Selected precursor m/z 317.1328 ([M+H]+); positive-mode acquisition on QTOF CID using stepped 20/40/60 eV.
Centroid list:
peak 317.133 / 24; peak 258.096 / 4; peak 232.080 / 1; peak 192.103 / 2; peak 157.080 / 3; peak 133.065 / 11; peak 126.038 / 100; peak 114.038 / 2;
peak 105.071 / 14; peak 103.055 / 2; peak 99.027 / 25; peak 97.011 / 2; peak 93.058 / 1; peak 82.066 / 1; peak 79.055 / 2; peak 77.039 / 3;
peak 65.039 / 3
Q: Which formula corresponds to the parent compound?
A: C17H20N2O2S
Q: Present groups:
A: amide; benzene ring; thiazole
Q: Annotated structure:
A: O=C(C1CCc2ccccc2O1)N(C)Cc1ncc(CC)s1
Q: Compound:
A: N-[(5-ethyl-1,3-thiazol-2-yl)methyl]-N-methyl-3,4-dihydro-2H-1-benzopyran-2-carboxamide
